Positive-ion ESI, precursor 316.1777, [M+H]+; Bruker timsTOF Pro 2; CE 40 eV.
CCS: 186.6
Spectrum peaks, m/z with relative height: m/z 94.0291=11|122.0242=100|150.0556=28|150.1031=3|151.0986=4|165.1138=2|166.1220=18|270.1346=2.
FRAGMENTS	151.0986 C7H11N4+, 150.1031 C8H12N3+, 150.0556 C8H8NO2+, 122.0242 C6H4NO2+, 94.0291 C5H4NO+
FORMULA	C16H21N5O2
SMILES	CCOc1ccc(C(=O)NCc2cc(C)nc(N(C)C)n2)cn1
